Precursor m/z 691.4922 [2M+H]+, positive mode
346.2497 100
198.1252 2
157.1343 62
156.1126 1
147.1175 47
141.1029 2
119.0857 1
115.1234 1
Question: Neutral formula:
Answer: C20H31N3O2
Question: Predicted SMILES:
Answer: CC(=O)N1CCC(CN(C)C(=O)NCc2ccc(C(C)(C)C)cc2)C1
Question: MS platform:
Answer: Bruker timsTOF Pro 2
Question: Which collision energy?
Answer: stepped 20/40/60 eV
Question: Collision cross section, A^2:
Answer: 270.6
